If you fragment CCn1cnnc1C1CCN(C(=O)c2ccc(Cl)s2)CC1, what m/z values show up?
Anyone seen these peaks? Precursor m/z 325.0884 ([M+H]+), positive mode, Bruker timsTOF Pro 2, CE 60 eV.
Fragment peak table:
strong (>30%): 144.9512 72.9840
medium (5-30%): 136.0872 116.9562
weak (<5%): 122.0717 108.0561 82.0653
CCS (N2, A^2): 172.3
